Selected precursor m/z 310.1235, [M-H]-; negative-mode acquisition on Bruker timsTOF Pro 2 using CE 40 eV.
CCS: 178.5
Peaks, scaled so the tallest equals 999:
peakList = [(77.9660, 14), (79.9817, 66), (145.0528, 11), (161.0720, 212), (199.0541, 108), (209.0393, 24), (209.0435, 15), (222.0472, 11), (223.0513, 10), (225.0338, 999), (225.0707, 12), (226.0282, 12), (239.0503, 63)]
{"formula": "C14H21N3O3S", "name": "2-[cyclopropyl(methyl)amino]-N-(2,3-dimethyl-5-sulfamoylphenyl)acetamide", "smiles": "Cc1cc(S(N)(=O)=O)cc(NC(=O)CN(C)C2CC2)c1C"}
